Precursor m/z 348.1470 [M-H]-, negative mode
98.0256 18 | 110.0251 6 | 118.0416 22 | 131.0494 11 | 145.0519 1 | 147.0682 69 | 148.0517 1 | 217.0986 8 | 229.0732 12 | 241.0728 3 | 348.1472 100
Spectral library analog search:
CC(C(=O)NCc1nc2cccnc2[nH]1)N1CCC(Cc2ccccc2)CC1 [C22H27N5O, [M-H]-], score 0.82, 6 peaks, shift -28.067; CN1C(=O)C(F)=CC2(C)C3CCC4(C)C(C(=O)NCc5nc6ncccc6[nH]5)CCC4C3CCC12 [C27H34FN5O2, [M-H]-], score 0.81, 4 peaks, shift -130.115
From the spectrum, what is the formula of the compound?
C19H19N5O2
Detected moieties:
amide; lactam; benzene ring; pyridine; imidazole
Report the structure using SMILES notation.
c1ccc2nc(CNC(=O)C3CC(=O)N(Cc4ccccc4)C3)[nH]c2n1
Instrument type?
Bruker timsTOF Pro 2
CE:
stepped 20/40/60 eV
Collision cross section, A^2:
187.6
